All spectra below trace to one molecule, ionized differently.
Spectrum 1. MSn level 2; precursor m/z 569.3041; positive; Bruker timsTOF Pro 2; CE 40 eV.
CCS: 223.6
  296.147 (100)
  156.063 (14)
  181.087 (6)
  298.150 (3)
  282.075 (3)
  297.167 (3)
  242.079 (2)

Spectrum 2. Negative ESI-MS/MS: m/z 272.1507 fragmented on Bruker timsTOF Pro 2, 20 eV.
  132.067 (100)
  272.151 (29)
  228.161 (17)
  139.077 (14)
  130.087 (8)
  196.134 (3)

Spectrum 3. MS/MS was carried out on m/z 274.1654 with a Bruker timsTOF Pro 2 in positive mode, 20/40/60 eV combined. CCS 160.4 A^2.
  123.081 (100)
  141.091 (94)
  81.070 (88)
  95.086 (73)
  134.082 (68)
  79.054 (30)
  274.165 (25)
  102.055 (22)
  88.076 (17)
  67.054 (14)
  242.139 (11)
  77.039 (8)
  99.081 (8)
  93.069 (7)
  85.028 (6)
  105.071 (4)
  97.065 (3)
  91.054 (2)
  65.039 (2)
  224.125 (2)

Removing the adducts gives 273.1574 from 569.3041 as [2M+Na]+; 273.1580 from 272.1507 as [M-H]-; 273.1581 from 274.1654 as [M+H]+.
{"formula": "C13H23NO5", "fragments": "from the [M-H]- precursor, 228.161 C12H22NO3-, 196.134 C11H18NO2-, 139.077 C8H11O2-, 132.067 C5H10NO3-, 130.087 C6H12NO2-", "smiles": "C(CC(=O)N(CCOC)CC(=O)O)C1CCC(C)O1", "name": "2-[N-(2-methoxyethyl)-3-(5-methyloxolan-2-yl)propanamido]acetic acid"}
